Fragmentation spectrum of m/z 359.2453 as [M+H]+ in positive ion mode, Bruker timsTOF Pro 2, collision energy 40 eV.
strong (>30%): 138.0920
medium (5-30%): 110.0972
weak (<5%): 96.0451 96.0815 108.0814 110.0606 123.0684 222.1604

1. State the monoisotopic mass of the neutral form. 358.2369
2. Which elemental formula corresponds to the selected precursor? C20H31N4O2+
3. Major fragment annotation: 138.0920 C8H12NO+; 110.0972 C7H12N+; 108.0814 C7H10N+
4. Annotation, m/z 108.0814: C7H10N+
5. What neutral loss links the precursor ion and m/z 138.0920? C12H19N3O
6. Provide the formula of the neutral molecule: C20H30N4O2
7. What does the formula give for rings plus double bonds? 8
8. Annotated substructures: tertiary amine, pyrrolidine
9. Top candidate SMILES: Cc1nc(C(C)C)oc1CN1CC2CCCC2(c2nc(C(C)C)no2)C1
